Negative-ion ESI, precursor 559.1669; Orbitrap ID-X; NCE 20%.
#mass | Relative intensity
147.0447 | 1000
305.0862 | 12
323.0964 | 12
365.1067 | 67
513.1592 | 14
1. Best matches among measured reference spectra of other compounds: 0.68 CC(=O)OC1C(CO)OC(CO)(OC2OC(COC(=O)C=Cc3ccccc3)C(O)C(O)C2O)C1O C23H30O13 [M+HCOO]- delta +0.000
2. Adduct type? [M+HCOO]-
3. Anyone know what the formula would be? C23H30O13
4. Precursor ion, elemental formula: C24H31O15-
5. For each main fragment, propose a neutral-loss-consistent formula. 147.0447 C9H7O2-
6. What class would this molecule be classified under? Phenylpropanoids and polyketides > Cinnamic acids and derivatives > Cinnamic acid esters
7. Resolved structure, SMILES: CC(=O)OCC1OC(OC2(CO)OC(CO)C(OC(=O)C=Cc3ccccc3)C2O)C(O)C(O)C1O
